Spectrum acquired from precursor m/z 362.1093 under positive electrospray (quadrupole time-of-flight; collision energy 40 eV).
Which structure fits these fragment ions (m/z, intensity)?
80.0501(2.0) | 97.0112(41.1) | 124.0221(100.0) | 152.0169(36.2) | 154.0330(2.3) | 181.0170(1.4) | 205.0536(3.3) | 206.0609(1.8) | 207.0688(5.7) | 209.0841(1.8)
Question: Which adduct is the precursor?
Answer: [M+H]+
Question: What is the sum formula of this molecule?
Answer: C18H20ClN3OS
Question: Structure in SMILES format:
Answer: O=C(Nc1cc(Cl)ccc1N1CCCCC1)c1scnc1C1CC1
